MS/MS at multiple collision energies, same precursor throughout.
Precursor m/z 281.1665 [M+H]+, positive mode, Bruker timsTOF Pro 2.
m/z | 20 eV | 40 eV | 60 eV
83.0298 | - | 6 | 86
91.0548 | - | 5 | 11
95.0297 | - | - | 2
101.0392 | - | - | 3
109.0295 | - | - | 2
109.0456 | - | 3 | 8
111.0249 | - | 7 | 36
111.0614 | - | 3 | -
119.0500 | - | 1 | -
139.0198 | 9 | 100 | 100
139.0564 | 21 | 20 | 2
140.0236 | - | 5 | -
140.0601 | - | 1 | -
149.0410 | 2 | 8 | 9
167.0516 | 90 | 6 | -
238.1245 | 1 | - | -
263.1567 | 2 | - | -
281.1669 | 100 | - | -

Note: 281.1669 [C15H22FN2O2+] is the top peak at low CE, replaced by 139.0198 [C7H4FO2+] once the energy is high.
- Identify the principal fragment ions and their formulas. 167.0516 C9H8FO2+, 139.0564 C8H8FO+, 139.0198 C7H4FO2+, 111.0249 C6H4FO+, 83.0298 C5H4F+
- Candidate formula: C15H21FN2O2
- Write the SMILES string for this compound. c1ccc(C(=O)N2CCC(CNC)C2)c(OCC)c1F
- What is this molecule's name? {[1-(2-ethoxy-3-fluorobenzoyl)pyrrolidin-3-yl]methyl}(methyl)amine
